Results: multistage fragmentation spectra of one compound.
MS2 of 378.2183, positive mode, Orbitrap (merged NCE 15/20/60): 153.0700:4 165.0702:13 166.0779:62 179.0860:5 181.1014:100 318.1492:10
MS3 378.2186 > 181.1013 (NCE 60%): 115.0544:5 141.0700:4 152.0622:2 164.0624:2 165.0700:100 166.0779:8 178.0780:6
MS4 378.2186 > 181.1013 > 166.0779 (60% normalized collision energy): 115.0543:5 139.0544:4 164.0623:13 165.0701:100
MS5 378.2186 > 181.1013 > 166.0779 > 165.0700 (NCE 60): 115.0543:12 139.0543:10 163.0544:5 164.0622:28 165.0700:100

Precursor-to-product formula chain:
C23H28N3O2+ -(C9H15N3O2)-> C14H13+ -(CH3)-> C13H10+ -(H)-> C13H9+
How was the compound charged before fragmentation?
[M+H]+
Identify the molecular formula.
C23H27N3O2
Structural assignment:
c1(OC)nc(OCc2cccc(-c3ccccc3)c2C)ccc1CNCCN
